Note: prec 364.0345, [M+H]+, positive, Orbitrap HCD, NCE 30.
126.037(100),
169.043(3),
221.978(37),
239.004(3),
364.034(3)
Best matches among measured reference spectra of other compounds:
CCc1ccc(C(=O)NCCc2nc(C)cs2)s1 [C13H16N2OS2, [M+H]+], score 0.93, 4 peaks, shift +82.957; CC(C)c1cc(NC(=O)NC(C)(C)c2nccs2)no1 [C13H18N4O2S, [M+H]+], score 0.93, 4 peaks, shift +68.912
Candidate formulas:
C16H14ClN3OS2 (+1.5 ppm), C14H7F6N3S (+2.0 ppm), C7H15F5N3O2PS2 (+2.4 ppm), C15H16Cl2FNO2S (+2.6 ppm), C14H10FN5O2S2 (+3.4 ppm); 73 CHNOPSFCl formulas within 5 ppm
Write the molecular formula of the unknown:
C16H14ClN3OS2
Annotate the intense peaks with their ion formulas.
221.978 C10H5ClNOS+, 169.043 C7H9N2OS+, 126.037 C6H8NS+
What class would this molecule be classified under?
Thiazoles
Candidate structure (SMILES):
Cc1csc(CCNC(=O)c2sc(Cl)nc2-c2ccccc2)n1
